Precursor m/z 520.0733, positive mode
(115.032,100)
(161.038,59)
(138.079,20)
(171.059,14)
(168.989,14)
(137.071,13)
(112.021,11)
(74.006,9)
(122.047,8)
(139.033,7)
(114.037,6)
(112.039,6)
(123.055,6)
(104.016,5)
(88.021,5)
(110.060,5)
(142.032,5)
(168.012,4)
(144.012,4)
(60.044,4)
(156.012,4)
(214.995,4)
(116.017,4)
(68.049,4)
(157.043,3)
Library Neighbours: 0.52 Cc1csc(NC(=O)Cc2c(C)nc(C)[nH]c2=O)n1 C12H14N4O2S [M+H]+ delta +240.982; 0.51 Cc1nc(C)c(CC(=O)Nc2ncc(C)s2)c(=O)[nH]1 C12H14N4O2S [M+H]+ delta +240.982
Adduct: [M+H]+
Neutral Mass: 519.0665
Formula: C16H21N7O7S3
Groups: carboxylic acid; amide; lactam; methoxy; primary amine; thioether
Smiles: COC1(NC(=O)CSCC(N)C(=O)O)C(=O)N2C(C(=O)O)=C(CSc3nnnn3C)CSC21
Name: Cefminox
Instrument: Orbitrap ID-X
Collision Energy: NCE 60%
